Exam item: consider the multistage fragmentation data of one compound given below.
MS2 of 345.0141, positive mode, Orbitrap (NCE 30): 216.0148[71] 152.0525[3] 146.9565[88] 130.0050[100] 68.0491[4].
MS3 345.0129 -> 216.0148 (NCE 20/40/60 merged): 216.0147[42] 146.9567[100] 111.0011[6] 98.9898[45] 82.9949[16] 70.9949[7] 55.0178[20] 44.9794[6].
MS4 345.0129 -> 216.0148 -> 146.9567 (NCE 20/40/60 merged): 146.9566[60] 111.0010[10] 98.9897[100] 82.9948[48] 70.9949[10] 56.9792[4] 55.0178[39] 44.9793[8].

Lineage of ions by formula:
C13H14ClN2O3S2+ -(C5H4ClNO)-> C8H10NO2S2+ -(C4H7N)-> C4H3O2S2+
Q: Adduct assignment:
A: [M+H]+
Q: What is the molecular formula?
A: C13H13ClN2O3S2
Q: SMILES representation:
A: c1cncc(Cl)c1OC1CCN(S(=O)(=O)c2cccs2)C1
